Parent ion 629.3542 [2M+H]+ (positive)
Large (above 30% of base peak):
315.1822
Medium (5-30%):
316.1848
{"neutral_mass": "314.1743", "formula": "C17H22N4O2", "instrument": "Bruker timsTOF Pro 2", "collision_energy": "20 eV", "ccs": "259.5"}
